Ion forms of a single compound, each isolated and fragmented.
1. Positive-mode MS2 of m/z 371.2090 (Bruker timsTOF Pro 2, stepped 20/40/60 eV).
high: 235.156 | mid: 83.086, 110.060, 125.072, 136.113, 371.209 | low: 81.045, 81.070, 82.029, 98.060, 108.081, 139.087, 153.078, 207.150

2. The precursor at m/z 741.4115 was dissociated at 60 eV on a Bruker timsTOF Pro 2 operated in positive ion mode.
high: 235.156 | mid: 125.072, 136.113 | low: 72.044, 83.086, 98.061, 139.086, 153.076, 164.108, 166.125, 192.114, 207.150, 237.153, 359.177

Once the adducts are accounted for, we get 370.2017 from 371.2090 as [M+H]+; 370.2021 from 741.4115 as [2M+H]+.
Formula	C20H26N4O3
Fragments	from the [M+H]+ precursor, 235.156 C12H19N4O+; 153.078 C6H9N4O+; 136.113 C9H14N+; 83.086 C6H11+; 81.070 C6H9+
Smiles	c1(OC)ccc2c(c1)OCCN(C(=O)c1nnn(CC3CCCC3)c1C)C2
